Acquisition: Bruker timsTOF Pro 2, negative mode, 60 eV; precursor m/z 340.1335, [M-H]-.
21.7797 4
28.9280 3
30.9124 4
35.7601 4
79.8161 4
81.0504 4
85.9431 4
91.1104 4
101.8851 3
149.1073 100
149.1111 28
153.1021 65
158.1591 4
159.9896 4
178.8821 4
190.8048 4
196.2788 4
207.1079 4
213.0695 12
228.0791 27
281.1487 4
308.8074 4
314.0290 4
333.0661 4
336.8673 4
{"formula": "C15H23N3O4S", "smiles": "Cn1cc(S(=O)(=O)N2CCCC(C(=O)O)C2)c(C2CCCC2)n1"}
